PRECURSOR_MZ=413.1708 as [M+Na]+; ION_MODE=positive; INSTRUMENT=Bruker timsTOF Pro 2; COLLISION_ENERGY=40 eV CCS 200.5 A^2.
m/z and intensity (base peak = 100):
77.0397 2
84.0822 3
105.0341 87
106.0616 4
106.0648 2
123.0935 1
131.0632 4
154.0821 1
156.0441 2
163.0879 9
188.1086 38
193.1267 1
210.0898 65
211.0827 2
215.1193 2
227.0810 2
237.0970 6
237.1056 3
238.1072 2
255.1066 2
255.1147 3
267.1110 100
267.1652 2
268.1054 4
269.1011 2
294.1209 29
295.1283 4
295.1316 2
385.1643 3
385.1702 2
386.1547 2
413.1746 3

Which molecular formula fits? C21H22N6O2
Propose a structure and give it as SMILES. CC1(C(=O)NCc2nnnn2-c2ccccc2)CCCN1C(=O)c1ccccc1
